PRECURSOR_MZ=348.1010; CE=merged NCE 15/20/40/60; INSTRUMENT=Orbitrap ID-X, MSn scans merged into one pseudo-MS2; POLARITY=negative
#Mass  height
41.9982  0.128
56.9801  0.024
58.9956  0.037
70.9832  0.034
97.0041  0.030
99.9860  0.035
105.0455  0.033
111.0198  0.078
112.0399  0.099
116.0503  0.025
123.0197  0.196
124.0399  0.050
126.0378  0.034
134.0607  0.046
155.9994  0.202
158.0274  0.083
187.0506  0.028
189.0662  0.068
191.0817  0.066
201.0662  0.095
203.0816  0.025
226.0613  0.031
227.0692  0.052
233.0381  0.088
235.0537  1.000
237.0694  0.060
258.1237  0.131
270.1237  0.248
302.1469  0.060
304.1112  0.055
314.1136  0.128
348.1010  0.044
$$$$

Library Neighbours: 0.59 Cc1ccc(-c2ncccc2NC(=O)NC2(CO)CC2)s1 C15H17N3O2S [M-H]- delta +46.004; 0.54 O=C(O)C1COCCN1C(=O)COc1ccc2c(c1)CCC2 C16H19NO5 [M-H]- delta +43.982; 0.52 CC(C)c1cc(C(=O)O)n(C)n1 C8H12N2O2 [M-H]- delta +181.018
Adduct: [M-H]-
Neutral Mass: 349.1096
Candidate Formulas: C17H20NO5P (+1.1 ppm), C11H26Cl2N3O3P (-1.7 ppm), C12H21ClN5O3P (+3.5 ppm), C16H19N3O4S (-3.9 ppm); 41 CHNOPSFCl formulas within 5 ppm
Formula: C16H19N3O4S
Fragments: 270.1237 C15H16N3O2-; 235.0537 C11H11N2O2S-; 155.9994 C5H4N2O2S-
Class: Amino acids, peptides, and analogues
Smiles: CC1=C(C(=O)O)N2C(=O)C(NC(=O)C(N)C3=CCC=CC3)C2SC1
Name: cephradine
